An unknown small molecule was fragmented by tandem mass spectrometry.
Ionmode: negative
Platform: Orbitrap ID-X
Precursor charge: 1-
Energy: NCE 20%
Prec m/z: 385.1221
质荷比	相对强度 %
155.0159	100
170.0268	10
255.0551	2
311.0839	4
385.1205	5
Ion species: [M-H]-. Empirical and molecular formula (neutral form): C20H22N2O4S. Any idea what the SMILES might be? CCOC(=O)C(Cc1c[nH]c2ccccc12)NS(=O)(=O)c1ccc(C)cc1.
